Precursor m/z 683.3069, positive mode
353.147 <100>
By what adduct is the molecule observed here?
[2M+Na]+
Which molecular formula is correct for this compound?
C18H22N2O4
Instrument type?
Bruker timsTOF Pro 2
CE:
40 eV
CCS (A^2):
257.1
